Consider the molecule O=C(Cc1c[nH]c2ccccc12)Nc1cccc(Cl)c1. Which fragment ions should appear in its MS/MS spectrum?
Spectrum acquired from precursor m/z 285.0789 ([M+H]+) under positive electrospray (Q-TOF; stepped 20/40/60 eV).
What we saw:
77.039; 6
103.054; 10
128.050; 2
130.066; 100
